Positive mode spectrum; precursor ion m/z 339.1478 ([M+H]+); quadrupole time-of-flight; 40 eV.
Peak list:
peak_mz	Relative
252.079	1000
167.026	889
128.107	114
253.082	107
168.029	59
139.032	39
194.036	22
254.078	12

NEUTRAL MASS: 338.1397
PRECURSOR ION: C17H24ClN2O3+
FORMULA: C17H23ClN2O3
SMILES: CC(CN1CCOCC1)NC(=O)Cc1cc(Cl)cc2c1OCC2
NAME: 2-(5-chloro-2,3-dihydro-1-benzofuran-7-yl)-N-[1-(morpholin-4-yl)propan-2-yl]acetamide
